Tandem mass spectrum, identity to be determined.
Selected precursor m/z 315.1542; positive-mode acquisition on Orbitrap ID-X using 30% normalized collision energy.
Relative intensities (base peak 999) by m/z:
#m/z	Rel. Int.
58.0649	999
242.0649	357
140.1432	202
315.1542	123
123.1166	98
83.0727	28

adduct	[M+H]+
formula	C15H23FN2O2S
groups	secondary amine, sulfonamide, benzene ring, piperidine, aryl fluoride
smiles	CC1(C)CC(NS(=O)(=O)c2ccccc2F)CC(C)(C)N1
